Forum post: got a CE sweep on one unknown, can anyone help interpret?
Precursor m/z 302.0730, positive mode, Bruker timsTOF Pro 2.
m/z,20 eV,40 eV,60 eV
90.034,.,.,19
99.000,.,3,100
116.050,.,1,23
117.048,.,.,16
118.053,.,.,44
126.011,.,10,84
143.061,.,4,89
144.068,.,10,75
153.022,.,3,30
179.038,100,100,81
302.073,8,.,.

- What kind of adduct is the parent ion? [M+H]+
- Main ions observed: 179.038 C9H8ClN2+; 153.022 C7H6ClN2+; 144.068 C9H8N2+; 143.061 C9H7N2+; 118.053 C7H6N2+
- Empirical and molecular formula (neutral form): C12H16ClN3O2S
- Annotated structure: c1c(Cl)ccc2[nH]c(C(C)N(C)S(=O)(=O)CC)nc12
